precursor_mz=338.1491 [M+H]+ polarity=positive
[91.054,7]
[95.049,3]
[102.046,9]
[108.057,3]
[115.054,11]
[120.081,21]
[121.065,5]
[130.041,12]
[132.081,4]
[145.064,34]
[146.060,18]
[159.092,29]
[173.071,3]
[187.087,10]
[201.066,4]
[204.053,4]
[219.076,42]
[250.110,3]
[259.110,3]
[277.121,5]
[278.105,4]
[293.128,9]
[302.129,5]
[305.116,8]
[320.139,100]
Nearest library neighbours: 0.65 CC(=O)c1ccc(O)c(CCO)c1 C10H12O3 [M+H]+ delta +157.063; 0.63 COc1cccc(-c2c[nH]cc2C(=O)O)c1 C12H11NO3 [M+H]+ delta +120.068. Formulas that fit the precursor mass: C7H19F4N9S (-0.6 ppm), C19H19N3O3 (-2.4 ppm), C13H24ClF4NO2 (-4.0 ppm), C12H24N3O6P (+4.6 ppm); 25 CHNOPSFCl formulas within 5 ppm. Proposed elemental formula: C19H19N3O3. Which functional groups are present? amide, alcohol, methoxy, benzene ring, pyrazole. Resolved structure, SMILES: COc1cccc(-c2cc(C(=O)Nc3cc(CO)ccc3C)[nH]n2)c1. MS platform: Orbitrap ID-X, MSn scans merged into one pseudo-MS2. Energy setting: NCE 15/20/40/60 merged.
